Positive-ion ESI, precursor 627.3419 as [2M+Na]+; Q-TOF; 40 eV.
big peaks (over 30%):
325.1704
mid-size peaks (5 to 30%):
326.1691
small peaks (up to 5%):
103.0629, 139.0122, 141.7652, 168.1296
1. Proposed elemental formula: C13H26N4O2S
2. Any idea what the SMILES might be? Cc1nc(S(=O)(=O)NC(CC(C)C)CN(C)C)cn1C
